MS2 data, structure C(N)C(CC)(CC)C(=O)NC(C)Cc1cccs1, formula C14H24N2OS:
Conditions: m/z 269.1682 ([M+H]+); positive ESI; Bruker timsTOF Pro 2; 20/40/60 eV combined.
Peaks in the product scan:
over 30%: 97.0118 [C5H5S+]; 125.0428 [C7H9S+]; 142.0691 [C7H12NS+]; 269.1690 [C14H25N2OS+]
5 to 30%: 99.0816 [C6H11O+]; 100.1131 [C6H14N+]; 128.1078 [C7H14NO+]; 252.1425 [C14H22NOS+]
up to 5%: 71.0868 [C5H11+]; 91.0553 [C7H7+]; 145.1346 [C7H17N2O+]; 240.1426 [C13H22NOS+]
Ion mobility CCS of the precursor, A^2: 163.1
